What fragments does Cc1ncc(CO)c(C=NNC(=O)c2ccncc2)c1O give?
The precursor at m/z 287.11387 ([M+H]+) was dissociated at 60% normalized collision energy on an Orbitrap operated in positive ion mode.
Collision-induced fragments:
> 30 %	119.06041, 150.05505, 94.06511, 165.06605
5–30 %	122.06010, 149.07108, 147.05538, 67.05421, 106.06513, 137.07101, 92.04945
≤ 5 %	148.03937, 148.06317, 78.03381, 65.03858, 82.06513, 121.03971, 53.03862, 168.06569, 135.05539
